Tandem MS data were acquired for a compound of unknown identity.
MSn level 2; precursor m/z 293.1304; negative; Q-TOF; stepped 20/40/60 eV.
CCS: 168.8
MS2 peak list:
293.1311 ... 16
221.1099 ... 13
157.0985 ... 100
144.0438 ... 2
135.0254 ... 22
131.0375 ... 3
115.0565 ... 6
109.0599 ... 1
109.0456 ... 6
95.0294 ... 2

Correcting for [M-H]-, the parent compound comes out at 293.1304 + 1.0073 = 294.1377 Da.
Accurate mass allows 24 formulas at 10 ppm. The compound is C15H19FN2O3 (-1.0 ppm, 7 rings plus double bonds).
Key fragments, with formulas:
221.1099 C12H14FN2O-, loss of C3H4O2
157.0985 C7H13N2O2-, loss of C8H5FO
135.0254 C8H4FO-, loss of C7H14N2O2
131.0375 C8H5NO-, loss of C7H13FNO2
109.0456 C7H6F-, loss of C8H12N2O3
Substructure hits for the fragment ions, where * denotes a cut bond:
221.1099 *N1CCN(C(=O)Cc2ccccc2F)CC1
157.0985 *N1CCN(CCC(=O)O)CC1
135.0254 *C(=O)Cc1ccccc1F
109.0456 *Cc1ccccc1F
Structure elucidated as N1(CCC(=O)O)CCN(C(=O)Cc2ccccc2F)CC1; its formula is C15H19FN2O3.
